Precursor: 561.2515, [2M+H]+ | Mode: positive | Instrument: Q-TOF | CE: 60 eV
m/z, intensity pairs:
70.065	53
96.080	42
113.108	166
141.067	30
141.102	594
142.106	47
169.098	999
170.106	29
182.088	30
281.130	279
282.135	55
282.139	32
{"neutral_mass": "280.1223", "formula": "C14H17FN2O3", "precursor_ion": "C28H35F2N4O6+", "fragments": "281.130 C14H18FN2O3+, 141.102 C7H13N2O+, 113.108 C6H13N2+", "groups": "lactam; benzene ring; piperazine; aryl fluoride", "smiles": "CCN1CCN(CCOc2ccccc2F)C(=O)C1=O"}
